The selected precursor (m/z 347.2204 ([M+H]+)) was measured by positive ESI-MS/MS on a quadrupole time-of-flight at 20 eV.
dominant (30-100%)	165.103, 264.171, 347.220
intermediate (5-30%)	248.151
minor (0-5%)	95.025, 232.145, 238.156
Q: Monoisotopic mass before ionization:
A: 346.2117
Q: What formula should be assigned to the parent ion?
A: C17H27N6O2+
Q: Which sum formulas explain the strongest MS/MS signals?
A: 264.171 C14H22N3O2+; 165.103 C9H13N2O+
Q: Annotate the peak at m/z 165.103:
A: C9H13N2O+
Q: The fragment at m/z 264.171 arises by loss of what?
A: C3H5N3
Q: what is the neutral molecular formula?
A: C17H26N6O2
Q: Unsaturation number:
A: 8
Q: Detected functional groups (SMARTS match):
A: amide; methoxy; pyrrolidine; pyrazole
Q: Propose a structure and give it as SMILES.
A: CCC(CC)n1ccc(C(=O)N2CC(OC)CC2c2nncn2C)n1
Q: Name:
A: 3-[(2S,4R)-4-methoxy-1-[1-(pentan-3-yl)-1H-pyrazole-3-carbonyl]pyrrolidin-2-yl]-4-methyl-4H-1,2,4-triazole
